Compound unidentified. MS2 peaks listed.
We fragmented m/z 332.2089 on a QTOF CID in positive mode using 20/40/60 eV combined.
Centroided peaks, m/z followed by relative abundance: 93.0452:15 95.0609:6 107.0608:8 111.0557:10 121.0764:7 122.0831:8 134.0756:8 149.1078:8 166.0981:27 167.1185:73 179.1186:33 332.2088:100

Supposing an [M+H]+ ion, M works out to 332.2089 - 1.0073 = 331.2016 Da.
Candidates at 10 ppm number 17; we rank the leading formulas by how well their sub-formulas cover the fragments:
C14H26FN5O3 -1.0 ppm, 92%
C17H25N5O2 +2.4 ppm, 92%
C15H30N3O3P -2.6 ppm, 92%
Parsimony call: C17H25N5O2 (+2.4 ppm, RDBE 8) beats C14H26FN5O3, which covers the fragments equally but needs more heteroatom kinds.
Annotated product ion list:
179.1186 C10H15N2O+, loss of C7H11N3O
167.1185 C9H15N2O+, loss of C8H11N3O
166.0981 C8H12N3O+, loss of C9H14N2O
111.0557 C5H7N2O+, loss of C12H19N3O
93.0452 C5H5N2+, loss of C12H21N3O2
Which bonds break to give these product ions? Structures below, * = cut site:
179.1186 *CC1CCCOC1c1nccn1C
167.1185 *C1CCCOC1c1nccn1C
166.0981 *CNc1cc(C)nc(COC)n1
111.0557 *OC(*)c1nccn1C
Solution: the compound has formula C17H25N5O2 and SMILES COCc1nc(C)cc(NCC2CCCOC2c2nccn2C)n1.
